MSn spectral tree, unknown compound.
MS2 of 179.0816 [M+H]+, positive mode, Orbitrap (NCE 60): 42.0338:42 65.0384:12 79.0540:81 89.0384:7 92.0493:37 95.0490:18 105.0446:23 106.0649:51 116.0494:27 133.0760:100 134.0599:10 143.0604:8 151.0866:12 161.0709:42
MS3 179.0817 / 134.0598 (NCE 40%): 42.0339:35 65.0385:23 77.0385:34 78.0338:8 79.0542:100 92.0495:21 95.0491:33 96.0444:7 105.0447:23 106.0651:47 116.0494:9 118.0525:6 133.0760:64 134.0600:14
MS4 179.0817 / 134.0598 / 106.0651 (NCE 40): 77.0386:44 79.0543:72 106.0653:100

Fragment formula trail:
C9H11N2O2+, minus CH3NO gives C8H8NO+, minus CO gives C7H8N+
Neutral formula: C9H10N2O2. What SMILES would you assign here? c1(C(=O)O)c(N)ncc2c1CCC2.
